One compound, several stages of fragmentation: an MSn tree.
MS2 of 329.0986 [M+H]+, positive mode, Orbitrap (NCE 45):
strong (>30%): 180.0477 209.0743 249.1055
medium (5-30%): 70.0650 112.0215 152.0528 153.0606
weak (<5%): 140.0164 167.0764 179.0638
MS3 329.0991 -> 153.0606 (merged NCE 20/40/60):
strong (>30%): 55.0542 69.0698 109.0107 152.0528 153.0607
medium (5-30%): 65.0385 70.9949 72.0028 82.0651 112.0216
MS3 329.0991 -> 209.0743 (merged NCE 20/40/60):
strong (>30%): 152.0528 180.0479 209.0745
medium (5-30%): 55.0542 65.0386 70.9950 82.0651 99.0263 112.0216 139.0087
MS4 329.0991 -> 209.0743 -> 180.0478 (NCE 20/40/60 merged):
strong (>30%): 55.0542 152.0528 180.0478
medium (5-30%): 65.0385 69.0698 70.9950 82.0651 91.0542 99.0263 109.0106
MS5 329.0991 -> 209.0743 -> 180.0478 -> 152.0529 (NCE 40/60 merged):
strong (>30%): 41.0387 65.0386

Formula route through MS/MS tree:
C14H21N2O3S2+ -(C6H10NO3S)-> C8H11NS+
C14H21N2O3S2+ -(C4H8O2S)-> C10H13N2OS+ -(CH3N)-> C9H10NOS+ -(CO)-> C8H10NS+
Q: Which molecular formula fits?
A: C14H20N2O3S2
Q: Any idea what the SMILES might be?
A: Cc1nc(CC2CC2)sc1C(=O)N1CCC(S(C)(=O)=O)C1
Q: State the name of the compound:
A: 2-(cyclopropylmethyl)-5-(3-methanesulfonylpyrrolidine-1-carbonyl)-4-methyl-1,3-thiazole
